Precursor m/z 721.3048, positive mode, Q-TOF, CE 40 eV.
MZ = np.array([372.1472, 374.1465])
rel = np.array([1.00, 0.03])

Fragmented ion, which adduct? [2M+Na]+. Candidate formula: C16H23N5O2S.
